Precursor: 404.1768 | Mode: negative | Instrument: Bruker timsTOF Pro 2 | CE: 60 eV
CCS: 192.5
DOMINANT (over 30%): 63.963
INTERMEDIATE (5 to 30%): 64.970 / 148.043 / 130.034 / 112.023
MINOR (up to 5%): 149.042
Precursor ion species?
[M-H]-
Which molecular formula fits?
C19H27N5O3S
So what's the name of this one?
N-cyclopentyl-1-[1-methyl-5-(1H-pyrrol-1-yl)-1H-pyrazole-4-carbonyl]piperidine-3-sulfonamide
Translate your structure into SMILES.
Cn1ncc(C(=O)N2CCCC(S(=O)(=O)NC3CCCC3)C2)c1-n1cccc1
